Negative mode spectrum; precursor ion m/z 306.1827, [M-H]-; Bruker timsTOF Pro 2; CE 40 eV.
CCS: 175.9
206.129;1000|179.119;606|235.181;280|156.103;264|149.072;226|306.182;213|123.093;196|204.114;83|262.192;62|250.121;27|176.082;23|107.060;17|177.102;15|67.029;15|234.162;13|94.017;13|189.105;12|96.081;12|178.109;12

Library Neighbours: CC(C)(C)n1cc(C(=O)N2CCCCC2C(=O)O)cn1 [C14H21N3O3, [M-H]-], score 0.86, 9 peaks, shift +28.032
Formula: C16H25N3O3
Smiles: CC(C)(C)n1cc(C(=O)N2CCCC(CCC(=O)O)C2)cn1
